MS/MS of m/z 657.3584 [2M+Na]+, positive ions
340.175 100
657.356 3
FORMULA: C16H23N5O2
PRECURSOR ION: C32H46N10NaO4+
FRAGMENTS: 340.175 C16H23N5NaO2+
INSTRUMENT: Bruker timsTOF Pro 2
COLLISION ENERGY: 20 eV
CCS: 245.9
